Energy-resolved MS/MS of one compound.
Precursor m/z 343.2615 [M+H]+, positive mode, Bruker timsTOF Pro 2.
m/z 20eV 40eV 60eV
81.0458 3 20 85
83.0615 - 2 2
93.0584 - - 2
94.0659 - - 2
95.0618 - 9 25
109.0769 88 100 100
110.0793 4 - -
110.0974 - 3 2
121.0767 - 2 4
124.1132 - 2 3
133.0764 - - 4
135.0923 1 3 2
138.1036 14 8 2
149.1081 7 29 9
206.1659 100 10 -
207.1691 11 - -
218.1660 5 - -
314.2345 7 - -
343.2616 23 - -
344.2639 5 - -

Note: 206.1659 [C12H20N3+] is the top peak at low CE, replaced by 109.0769 [C6H9N2+] once the energy is high.
1. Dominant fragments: 206.1659 C12H20N3+, 149.1081 C9H13N2+, 138.1036 C7H12N3+, 109.0769 C6H9N2+, 95.0618 C5H7N2+, 81.0458 C4H5N2+
2. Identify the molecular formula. C19H30N6
3. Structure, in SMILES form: C1CCC(CNCc2cnn(CC)c2)C(c2ccnn2C)N1C1CC1
